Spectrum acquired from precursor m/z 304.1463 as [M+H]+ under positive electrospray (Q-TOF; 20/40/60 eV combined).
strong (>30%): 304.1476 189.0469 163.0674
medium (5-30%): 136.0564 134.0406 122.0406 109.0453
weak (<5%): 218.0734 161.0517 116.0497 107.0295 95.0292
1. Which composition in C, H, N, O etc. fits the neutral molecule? C16H18FN3O2
2. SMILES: O=C(NCC1CCCOC1)c1cncn1-c1ccc(F)cc1
